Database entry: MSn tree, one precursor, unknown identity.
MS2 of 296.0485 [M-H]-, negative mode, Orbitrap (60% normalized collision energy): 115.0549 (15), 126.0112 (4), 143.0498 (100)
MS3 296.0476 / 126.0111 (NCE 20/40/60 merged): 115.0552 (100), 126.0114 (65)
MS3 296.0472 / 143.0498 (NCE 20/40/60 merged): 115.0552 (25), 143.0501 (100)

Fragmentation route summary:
C17H11ClNO2-, minus C11H6O2 gives C6H5ClN-
C17H11ClNO2-, minus C7H4ClNO gives C10H7O-
1. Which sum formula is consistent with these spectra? C17H12ClNO2
2. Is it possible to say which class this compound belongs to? Naphthalenes / Naphthalenecarboxylic acids and derivatives
3. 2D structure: O=C(Nc1ccc(Cl)cc1)c1cc2ccccc2cc1O
